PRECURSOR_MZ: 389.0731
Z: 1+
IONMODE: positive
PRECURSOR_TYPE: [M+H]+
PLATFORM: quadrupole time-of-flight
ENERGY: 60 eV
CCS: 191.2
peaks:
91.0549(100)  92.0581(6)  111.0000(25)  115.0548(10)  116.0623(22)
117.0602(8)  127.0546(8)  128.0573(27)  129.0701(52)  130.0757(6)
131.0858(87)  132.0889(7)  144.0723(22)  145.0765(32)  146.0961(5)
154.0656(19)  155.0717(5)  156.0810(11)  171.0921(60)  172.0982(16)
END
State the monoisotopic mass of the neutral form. 388.0648. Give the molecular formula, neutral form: C19H17ClN2O3S. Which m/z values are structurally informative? 91.0549 = benzyl/tropylium. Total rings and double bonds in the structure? 12. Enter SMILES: O=S(=O)(Cc1nc(C2CCCc3ccccc32)no1)c1ccc(Cl)cc1.
